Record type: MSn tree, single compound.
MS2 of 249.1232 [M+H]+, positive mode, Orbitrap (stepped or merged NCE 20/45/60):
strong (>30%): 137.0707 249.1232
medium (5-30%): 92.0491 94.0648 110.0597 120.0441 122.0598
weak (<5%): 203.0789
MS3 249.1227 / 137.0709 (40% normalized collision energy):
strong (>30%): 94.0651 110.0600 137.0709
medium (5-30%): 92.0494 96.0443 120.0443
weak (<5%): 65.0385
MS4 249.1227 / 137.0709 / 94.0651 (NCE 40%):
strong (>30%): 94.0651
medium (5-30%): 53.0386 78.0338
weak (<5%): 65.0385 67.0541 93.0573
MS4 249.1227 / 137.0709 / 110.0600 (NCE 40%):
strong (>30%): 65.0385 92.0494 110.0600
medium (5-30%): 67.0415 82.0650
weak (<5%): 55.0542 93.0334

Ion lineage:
C13H17N2O3+, minus C6H8O2 gives C7H9N2O+, minus CHNO gives C6H8N+
C13H17N2O3+, minus C6H8O2 gives C7H9N2O+, minus CHN gives C6H8NO+
Q: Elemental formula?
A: C13H16N2O3
Q: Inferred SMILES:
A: Cc1ccc(C(=O)NC2CCC(C(=O)O)C2)cn1
